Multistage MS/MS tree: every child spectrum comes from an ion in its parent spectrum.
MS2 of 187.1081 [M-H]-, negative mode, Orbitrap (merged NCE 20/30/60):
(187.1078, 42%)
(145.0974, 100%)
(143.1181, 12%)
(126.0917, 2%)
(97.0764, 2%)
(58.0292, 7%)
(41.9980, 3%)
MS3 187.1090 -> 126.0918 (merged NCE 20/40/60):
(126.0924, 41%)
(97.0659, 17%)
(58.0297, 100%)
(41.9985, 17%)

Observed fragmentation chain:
C8H15N2O3- -(CH3NO2)-> C7H12NO-
formula: C8H16N2O3
class: Organic acids and derivatives > Carboxylic acids and derivatives
smiles: CC(=O)NC(CCCCN)C(=O)O
